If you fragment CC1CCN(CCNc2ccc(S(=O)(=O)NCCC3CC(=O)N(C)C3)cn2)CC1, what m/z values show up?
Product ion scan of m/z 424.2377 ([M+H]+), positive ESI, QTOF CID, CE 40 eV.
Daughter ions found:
- S (30-100%): 325.1335 [C14H21N4O3S+]
- M (5-30%): 119.0611 [C7H7N2+]	135.0559	183.0230	126.1284 [C8H16N+]	121.0766 [C7H9N2+]	112.1127 [C7H14N+]
- W (0-5%): 185.0387	201.0334	200.0494	137.0717	261.1717	424.2387 [C20H34N5O3S+]
Ion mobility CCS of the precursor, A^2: 194.4
